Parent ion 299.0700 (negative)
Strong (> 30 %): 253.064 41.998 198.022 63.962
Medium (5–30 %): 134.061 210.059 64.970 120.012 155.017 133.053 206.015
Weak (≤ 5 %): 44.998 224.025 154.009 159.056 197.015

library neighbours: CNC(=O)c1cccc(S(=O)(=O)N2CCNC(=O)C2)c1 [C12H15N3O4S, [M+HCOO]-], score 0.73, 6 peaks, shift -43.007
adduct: [M+HCOO]-
neutral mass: 254.0725
candidate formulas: C12H7FN6 (+0.7 ppm), C8H12F2N2O5 (+1.5 ppm), C11H14N2O3S (-2.8 ppm); 13 CHNOPSFCl formulas within 5 ppm
formula: C11H14N2O3S
groups: amide; sulfonamide; benzene ring
smiles: Cc1ccc(S(=O)(=O)NC2CC2)cc1C(N)=O
instrument: Orbitrap ID-X, MSn scans merged into one pseudo-MS2
collision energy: stepped or merged NCE 15/20/40/60
